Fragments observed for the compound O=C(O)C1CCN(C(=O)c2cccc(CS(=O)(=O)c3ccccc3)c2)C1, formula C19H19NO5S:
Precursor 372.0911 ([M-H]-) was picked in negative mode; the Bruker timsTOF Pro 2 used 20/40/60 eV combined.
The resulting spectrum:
# high (over 30%)
141.0017 [C6H5O2S-]; 328.0993 [C18H18NO3S-]; 372.0896 [C19H18NO5S-]
# mid (5 to 30%)
187.0990
# low (up to 5%)
165.0694; 188.1088 [C12H14NO-]; 264.1365
CCS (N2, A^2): 187.7
